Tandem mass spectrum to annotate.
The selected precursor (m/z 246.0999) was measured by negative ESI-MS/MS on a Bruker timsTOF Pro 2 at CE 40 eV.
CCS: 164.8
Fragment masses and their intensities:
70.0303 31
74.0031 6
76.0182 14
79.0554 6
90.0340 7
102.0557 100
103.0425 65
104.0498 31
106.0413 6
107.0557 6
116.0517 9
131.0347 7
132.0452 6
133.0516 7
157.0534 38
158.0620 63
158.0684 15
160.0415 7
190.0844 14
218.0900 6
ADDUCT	[M-H]-
NEUTRAL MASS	247.1069
FORMULA	C11H13N5O2
SMILES	COC(C)C(=O)Nc1ccc(-c2nnn[nH]2)cc1
NAME	2-methoxy-N-[4-(1H-1,2,3,4-tetrazol-5-yl)phenyl]propanamide
